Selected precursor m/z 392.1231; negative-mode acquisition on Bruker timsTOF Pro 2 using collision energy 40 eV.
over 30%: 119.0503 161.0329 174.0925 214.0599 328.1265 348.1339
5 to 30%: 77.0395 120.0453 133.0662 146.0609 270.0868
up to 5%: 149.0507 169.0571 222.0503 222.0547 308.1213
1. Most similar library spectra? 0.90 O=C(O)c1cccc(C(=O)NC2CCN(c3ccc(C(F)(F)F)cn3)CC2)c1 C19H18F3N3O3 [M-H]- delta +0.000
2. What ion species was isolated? [M-H]-
3. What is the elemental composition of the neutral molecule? C19H18F3N3O3
4. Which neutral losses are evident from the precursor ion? CO2 (carbon dioxide) to 348.1339
5. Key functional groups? carboxylic acid; amide; benzene ring; pyridine; piperidine; trifluoromethyl
6. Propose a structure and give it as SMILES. O=C(O)c1ccc(C(=O)NC2CCN(c3ccc(C(F)(F)F)cn3)CC2)cc1
